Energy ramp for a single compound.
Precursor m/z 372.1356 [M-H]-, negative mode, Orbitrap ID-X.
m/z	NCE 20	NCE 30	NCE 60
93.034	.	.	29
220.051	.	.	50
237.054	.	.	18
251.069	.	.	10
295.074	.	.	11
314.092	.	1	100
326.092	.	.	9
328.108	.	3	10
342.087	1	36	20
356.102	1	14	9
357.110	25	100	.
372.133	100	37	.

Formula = C22H19N3O3
Smiles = COc1cc2ncnc(Nc3ccc(Oc4ccccc4)cc3)c2cc1OC
